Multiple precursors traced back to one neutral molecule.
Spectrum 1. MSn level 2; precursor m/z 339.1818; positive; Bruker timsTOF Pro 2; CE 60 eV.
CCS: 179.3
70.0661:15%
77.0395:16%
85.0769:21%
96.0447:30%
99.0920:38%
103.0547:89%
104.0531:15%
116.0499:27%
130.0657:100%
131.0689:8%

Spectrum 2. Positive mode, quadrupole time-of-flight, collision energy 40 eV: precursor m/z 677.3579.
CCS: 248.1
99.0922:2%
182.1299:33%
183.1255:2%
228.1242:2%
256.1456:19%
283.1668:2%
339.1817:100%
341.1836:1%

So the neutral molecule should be 338.1745 from 339.1818 as [M+H]+, 338.1753 from 677.3579 as [2M+H]+.
FORMULA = C19H22N4O2
FRAGMENTS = from the [2M+H]+ precursor, 339.1817 C19H23N4O2+, 256.1456 C15H18N3O+, 182.1299 C9H16N3O+
NAME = 4-(3-{4-[(3-methyl-1,2-oxazol-5-yl)methyl]piperazin-1-yl}-3-oxopropyl)benzonitrile
SMILES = c1cc(C#N)ccc1CCC(=O)N1CCN(Cc2cc(C)no2)CC1
